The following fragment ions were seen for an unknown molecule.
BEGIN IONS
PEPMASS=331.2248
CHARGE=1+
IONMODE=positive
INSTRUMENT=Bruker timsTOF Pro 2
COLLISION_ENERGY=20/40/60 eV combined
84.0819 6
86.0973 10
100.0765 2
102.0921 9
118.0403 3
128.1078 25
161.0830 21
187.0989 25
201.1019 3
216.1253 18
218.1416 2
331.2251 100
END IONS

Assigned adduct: [M+H]+. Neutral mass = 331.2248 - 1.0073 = 330.2175 Da.
At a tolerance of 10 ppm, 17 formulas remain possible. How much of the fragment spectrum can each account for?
C14H27FN6O2 -1.3 ppm, 95%
C17H26N6O +2.2 ppm, 100%
C15H31N4O2P -2.8 ppm, 78%
C16H31ClN4O -3.4 ppm, 78%
C17H26N6O (+2.2 ppm, RDBE 8) gives the best fit to the product ions.
Consistent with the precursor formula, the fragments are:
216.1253 C11H14N5+, loss of C6H13NO
187.0989 C10H11N4+, loss of C7H16N2O
161.0830 C8H9N4+, loss of C9H18N2O
128.1078 C7H14NO+, loss of C10H13N5
86.0973 C5H12N+, loss of C12H15N5O
Solution: 2-{4-[(4-ethylmorpholin-2-yl)methyl]piperazin-1-yl}-6-methylpyrimidine-4-carbonitrile (C17H26N6O), SMILES CCN1CCOC(CN2CCN(c3nc(C)cc(C#N)n3)CC2)C1.
Can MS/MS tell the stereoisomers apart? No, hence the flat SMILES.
